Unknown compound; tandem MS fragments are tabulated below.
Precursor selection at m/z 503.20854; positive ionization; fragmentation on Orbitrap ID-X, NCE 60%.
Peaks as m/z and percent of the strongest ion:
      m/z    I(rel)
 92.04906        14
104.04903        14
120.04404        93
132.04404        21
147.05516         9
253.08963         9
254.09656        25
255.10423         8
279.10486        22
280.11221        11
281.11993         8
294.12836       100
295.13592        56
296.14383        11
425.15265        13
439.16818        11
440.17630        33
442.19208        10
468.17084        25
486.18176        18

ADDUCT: [M+H]+
NEUTRAL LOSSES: H3N (ammonia) to 486.18176
FORMULA: C31H26N4O3
SMILES: c1nc2ccccc2c(=O)n1-c1cccc(-c2ccc(C(N)=O)c3[nH]c4cc(C(C)(C)O)ccc4c23)c1C
